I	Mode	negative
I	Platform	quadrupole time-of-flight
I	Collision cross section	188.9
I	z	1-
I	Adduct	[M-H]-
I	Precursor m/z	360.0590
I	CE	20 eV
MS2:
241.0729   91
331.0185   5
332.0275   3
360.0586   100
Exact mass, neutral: 361.0667. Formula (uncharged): C15H15N5O2S2. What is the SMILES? CCSc1nnc(NC(=O)c2cc(-c3cc(C)ccc3O)n[nH]2)s1.
